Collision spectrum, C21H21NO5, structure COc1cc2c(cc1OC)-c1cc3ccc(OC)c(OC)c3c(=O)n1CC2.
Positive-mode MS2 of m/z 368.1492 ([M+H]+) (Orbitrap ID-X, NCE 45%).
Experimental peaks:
> 30 %: 338.102 [C19H16NO5+]; 353.125 [C20H19NO5+]. 5–30 %: 324.123 [C19H18NO4+]; 310.108 [C18H16NO4+]. ≤ 5 %: 335.115 [C20H17NO4+]; 368.149 [C21H22NO5+]; 352.118 [C20H18NO5+]; 336.123 [C20H18NO4+].
